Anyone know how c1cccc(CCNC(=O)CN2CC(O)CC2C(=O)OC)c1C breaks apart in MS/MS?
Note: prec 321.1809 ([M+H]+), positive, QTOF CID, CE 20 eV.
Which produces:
- 158.082|100
- 321.181|77
- 261.160|59
- 130.087|6
- 243.149|5
- 303.172|3
Collision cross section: 174.1
